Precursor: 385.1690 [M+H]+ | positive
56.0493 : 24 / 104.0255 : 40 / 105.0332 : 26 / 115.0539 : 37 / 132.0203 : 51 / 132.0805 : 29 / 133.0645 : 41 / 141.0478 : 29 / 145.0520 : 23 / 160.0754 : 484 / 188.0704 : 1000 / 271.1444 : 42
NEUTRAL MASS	384.1620
FORMULA	C20H24N4O2S
DIAGNOSTIC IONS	105.0332 = benzoyl
SMILES	Cc1csc(N2CCN(C(=O)c3ccc(C(=O)NC4CC4)cc3)CC2C)n1
INSTRUMENT	Orbitrap ID-X
COLLISION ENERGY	45% (normalized)
